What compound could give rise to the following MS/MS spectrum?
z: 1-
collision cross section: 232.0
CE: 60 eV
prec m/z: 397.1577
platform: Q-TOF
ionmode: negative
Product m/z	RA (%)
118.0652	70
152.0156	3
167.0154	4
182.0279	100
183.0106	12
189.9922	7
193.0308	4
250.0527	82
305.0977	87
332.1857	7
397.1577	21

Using [M-H]-, the arithmetic 397.1577 + 1.0073 gives 398.1650 Da for M.
There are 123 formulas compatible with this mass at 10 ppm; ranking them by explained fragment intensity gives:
C15H23FN8O2S +0.3 ppm, 100%
C17H26F4N2O2S -0.3 ppm, 100%
C16H27N6O2PS -1.0 ppm, 100%
C19H24F2N2O5 -0.9 ppm, 98%
C22H26N2O3S -3.6 ppm, 98%
Coverage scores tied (C22H26N2O3S, C15H23FN8O2S); formula set to C22H26N2O3S (-3.6 ppm, RDBE 11).
Identify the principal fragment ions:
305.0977 C15H17N2O3S-, loss of toluene (C7H8)
250.0527 C12H12NO3S-, loss of C10H13N
182.0279 C8H8NO2S-, loss of C14H17NO
118.0652 C8H8N-, loss of C14H17NO3S
The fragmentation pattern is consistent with CC1(C(=O)Nc2ccc3c(c2)S(=O)(=O)CC3)CCN(Cc2ccccc2)CC1, formula C22H26N2O3S.
